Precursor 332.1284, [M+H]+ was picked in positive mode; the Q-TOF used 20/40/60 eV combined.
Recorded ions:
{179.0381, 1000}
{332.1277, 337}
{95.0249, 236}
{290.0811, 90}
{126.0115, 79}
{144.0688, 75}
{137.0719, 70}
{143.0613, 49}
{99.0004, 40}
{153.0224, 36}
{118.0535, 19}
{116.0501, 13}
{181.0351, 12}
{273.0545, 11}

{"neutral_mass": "331.1200", "precursor_ion": "C16H19ClN5O+", "fragments": "290.0811 C13H13ClN5O+, 179.0381 C9H8ClN2+, 144.0688 C9H8N2+", "formula": "C16H18ClN5O", "rdbe": "10", "smiles": "CC(NC(=O)c1ccnn1C(C)C)c1nc2cc(Cl)ccc2[nH]1"}
